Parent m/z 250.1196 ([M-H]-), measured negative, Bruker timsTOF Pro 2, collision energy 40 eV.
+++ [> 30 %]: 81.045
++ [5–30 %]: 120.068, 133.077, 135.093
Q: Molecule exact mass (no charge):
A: 251.1270
Q: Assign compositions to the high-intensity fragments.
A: 135.093 C8H11N2-, 133.077 C8H9N2-, 81.045 C4H5N2-
Q: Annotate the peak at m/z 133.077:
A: C8H9N2-
Q: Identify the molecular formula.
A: C12H17N3O3
Q: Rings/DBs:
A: 6
Q: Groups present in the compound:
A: carboxylic acid; lactam; pyrazole
Q: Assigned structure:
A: C1(C(=O)O)CCC(=O)N(CC)C1c1ccnn1C
Q: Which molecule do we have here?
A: rac-(2R,3R)-1-ethyl-2-(1-methyl-1H-pyrazol-5-yl)-6-oxopiperidine-3-carboxylic acid
